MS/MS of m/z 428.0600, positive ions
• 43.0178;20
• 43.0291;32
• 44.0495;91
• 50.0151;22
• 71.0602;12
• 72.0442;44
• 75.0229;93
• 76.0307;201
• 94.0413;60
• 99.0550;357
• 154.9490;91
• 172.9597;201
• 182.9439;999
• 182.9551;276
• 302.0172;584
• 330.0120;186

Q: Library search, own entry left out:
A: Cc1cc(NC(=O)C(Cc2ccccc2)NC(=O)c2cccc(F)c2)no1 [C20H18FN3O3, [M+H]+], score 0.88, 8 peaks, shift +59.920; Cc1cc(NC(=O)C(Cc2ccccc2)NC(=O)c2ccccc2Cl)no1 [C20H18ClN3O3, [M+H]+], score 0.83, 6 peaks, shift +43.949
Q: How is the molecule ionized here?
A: [M+H]+
Q: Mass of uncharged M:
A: 427.0532
Q: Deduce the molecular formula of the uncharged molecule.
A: C20H18BrN3O3
Q: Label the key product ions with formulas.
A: 330.0120 C16H13BrNO2+, 302.0172 C15H13BrNO+, 182.9439 C7H4BrO+, 99.0550 C4H7N2O+, 76.0307 C6H4+
Q: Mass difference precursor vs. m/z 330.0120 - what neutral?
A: C4H6N2O
Q: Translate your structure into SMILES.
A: Cc1cc(NC(=O)C(Cc2ccccc2)NC(=O)c2cccc(Br)c2)no1
Q: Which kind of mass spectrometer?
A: Orbitrap ID-X, MSn scans merged into one pseudo-MS2
Q: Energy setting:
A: NCE 15/20/40/60 merged
